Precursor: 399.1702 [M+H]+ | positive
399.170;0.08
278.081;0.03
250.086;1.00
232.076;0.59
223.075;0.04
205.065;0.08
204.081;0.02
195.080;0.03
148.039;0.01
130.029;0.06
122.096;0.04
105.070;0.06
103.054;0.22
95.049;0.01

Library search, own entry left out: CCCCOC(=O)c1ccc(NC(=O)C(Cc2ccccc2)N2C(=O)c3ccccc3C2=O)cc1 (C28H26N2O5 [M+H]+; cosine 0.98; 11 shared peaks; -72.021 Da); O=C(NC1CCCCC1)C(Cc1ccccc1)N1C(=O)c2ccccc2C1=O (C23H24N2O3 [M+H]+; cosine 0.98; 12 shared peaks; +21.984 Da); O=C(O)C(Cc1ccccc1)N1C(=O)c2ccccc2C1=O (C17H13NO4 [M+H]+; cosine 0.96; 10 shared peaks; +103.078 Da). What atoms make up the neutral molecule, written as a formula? C25H22N2O3. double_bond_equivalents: 16. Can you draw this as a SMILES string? O=C(NCCc1ccccc1)C(Cc1ccccc1)N1C(=O)c2ccccc2C1=O. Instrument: Orbitrap ID-X. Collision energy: stepped or merged NCE 20/30/60.
